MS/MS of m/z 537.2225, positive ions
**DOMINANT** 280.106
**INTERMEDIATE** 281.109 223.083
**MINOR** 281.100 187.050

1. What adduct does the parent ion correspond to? [2M+Na]+
2. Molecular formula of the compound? C14H15N3O2
3. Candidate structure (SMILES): Cc1nnc(-c2ccccc2C(=O)N2CCCC2)o1
4. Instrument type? Bruker timsTOF Pro 2
5. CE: 60 eV
6. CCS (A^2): 226.4
